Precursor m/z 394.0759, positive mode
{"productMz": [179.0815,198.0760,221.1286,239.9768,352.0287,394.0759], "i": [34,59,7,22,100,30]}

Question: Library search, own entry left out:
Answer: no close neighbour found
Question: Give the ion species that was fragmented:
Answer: [M+H]+
Question: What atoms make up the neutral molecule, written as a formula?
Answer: C17H20BrN3O3
Question: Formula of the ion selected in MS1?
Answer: C17H21BrN3O3+
Question: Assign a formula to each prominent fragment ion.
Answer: 352.0287 C14H15BrN3O3+; 239.9768 C8H7BrN3O+; 221.1286 C12H17N2O2+; 179.0815 C9H11N2O2+
Question: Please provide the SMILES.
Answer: CC(C)N(C(=O)c1coc(C2CCOCC2)n1)c1ccc(Br)cn1
Question: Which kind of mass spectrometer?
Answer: Orbitrap ID-X
Question: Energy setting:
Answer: NCE 20
